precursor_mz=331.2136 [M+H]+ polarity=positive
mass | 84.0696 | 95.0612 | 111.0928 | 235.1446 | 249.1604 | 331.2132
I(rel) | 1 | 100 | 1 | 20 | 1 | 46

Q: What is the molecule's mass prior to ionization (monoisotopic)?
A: 330.2056
Q: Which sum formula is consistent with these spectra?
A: C18H26N4O2
Q: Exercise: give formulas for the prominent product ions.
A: 235.1446 C13H19N2O2+; 95.0612 C5H7N2+
Q: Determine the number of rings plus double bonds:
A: 8
Q: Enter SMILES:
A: c1c(CN2CCN(CCOc3ccccc3OC)CC2)cnn1C
Q: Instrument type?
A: Bruker timsTOF Pro 2
Q: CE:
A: 20/40/60 eV combined
Q: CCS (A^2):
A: 179.7
